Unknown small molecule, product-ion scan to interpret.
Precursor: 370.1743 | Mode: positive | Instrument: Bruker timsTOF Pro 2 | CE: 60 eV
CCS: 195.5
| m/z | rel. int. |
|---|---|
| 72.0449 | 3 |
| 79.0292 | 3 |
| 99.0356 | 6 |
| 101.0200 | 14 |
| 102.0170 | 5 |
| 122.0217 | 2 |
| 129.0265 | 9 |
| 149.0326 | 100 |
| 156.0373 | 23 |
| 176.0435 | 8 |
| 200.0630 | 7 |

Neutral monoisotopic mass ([M+H]+): 370.1743 - 1.0073 = 369.1670 Da
My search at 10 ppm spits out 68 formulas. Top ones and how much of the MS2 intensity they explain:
C13H20FN9O3 -0.8 ppm, 100%
C18H22F3N3O2 +1.7 ppm, 100%
C14H24N7O3P -2.2 ppm, 100%
C16H27F3NO3P -2.8 ppm, 100%
C11H19F4N9O +5.8 ppm, 100%
Although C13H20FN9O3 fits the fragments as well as C18H22F3N3O2 does, the formula is C18H22F3N3O2 (+1.7 ppm, RDBE 8).
Going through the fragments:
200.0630 C8H8F2N3O+, loss of C10H15FO
176.0435 C6H5F3N3+, loss of C12H18O2
156.0373 C6H4F2N3+, loss of C12H19FO2
149.0326 C5H4F3N2+, loss of C13H19NO2
99.0356 C4H4FN2+, loss of C14H19F2NO2
79.0292 C4H3N2+, loss of C14H20F3NO2
72.0449 C3H6NO+, loss of C15H17F3N2O
Record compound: N-[2-(4-tert-butylphenoxy)ethyl]-2-[3-(trifluoromethyl)-1H-pyrazol-1-yl]acetamide [C18H22F3N3O2] CC(C)(C)c1ccc(OCCNC(=O)Cn2ccc(C(F)(F)F)n2)cc1
